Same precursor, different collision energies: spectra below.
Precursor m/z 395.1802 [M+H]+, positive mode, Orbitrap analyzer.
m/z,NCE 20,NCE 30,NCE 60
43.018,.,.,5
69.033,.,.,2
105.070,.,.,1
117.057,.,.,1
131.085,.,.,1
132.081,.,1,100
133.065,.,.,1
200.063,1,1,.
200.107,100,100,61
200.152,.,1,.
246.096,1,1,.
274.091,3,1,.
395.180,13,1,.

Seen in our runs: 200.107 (C13H14NO+) tops the low-energy scan, 132.081 (C9H10N+) tops the high-energy scan.
Q: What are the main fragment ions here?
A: 200.107 C13H14NO+; 132.081 C9H10N+
Q: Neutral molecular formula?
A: C23H26N2O2S
Q: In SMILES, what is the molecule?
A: c1cc(CC)ccc1-c1nc(CSCC(=O)NCCc2ccccc2)c(C)o1
Q: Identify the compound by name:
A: iCRT3
